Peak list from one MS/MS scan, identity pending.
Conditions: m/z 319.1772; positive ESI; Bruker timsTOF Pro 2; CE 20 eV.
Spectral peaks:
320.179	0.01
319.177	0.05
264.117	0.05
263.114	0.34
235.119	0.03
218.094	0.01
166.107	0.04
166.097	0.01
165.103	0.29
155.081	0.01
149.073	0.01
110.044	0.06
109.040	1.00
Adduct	[M+H]+
Fragments	263.114 C12H15N4O3+, 165.103 C9H13N2O+, 109.040 C5H5N2O+
Formula	C16H22N4O3
Name	1-tert-butyl-N-cyclopropyl-N-(2,5-dioxopyrrolidin-3-yl)-5-methyl-1H-pyrazole-3-carboxamide
Smiles	Cc1cc(C(=O)N(C2CC2)C2CC(=O)NC2=O)nn1C(C)(C)C
